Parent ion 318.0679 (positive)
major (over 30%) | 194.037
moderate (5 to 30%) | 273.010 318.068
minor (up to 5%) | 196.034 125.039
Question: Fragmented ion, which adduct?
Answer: [M+H]+
Question: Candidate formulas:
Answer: C10H10ClF2N7O (+0.9 ppm), C12H16ClN3O3S (+1.7 ppm), C21H7N3O (+5.4 ppm), C15H12FN3O2S (-8.8 ppm); 67 CHNOPSFCl formulas within 10 ppm
Question: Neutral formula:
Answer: C12H16ClN3O3S
Question: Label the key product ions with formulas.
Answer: 273.010 C10H10ClN2O3S+; 194.037 C10H9ClNO+
Question: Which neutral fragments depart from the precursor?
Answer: C2H7N (dimethylamine or ethylamine) to 273.010
Question: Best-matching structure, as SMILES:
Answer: CN(C)S(=O)(=O)NC1CC(=O)N(c2ccccc2Cl)C1
Question: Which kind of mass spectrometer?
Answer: Bruker timsTOF Pro 2
Question: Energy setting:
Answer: 20 eV
Question: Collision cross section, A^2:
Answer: 162.9
